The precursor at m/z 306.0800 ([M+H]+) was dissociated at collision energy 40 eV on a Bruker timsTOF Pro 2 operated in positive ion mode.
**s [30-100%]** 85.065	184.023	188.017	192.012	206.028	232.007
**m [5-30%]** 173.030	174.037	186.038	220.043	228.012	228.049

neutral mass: 305.0722
precursor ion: C15H16NO4S+
formula: C15H15NO4S
rdbe: 9
smiles: COC1(C(=O)Nc2ccc3sc(C(=O)O)cc3c2)CCC1
